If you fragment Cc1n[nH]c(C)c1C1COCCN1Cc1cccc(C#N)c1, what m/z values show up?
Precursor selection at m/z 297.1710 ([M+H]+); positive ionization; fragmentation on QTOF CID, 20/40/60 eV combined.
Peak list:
{"MZ": [89.039,97.077,109.077,110.085,116.050,123.093,130.066,139.088,159.093,201.103,297.171],
 "abundance": [11,23,4,3,69,19,3,29,29,9,100]}
Collision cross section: 169.8
